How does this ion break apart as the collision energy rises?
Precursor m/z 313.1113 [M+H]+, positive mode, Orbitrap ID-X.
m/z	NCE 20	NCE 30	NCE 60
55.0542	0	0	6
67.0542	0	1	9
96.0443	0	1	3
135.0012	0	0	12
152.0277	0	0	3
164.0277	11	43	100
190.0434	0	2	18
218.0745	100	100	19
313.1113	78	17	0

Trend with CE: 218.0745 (C11H12N3S+) dominant early, 164.0277 (C7H6N3S+) dominant late.
What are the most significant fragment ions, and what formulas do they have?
218.0745 C11H12N3S+, 190.0434 C9H8N3S+, 164.0277 C7H6N3S+, 135.0012 C6H3N2S+
Candidate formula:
C16H16N4OS
Enter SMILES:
c1ccc(OCC2CCN(c3ncnc4sccc34)C2)nc1
Compound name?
2-[(1-{thieno[2,3-d]pyrimidin-4-yl}pyrrolidin-3-yl)methoxy]pyridine
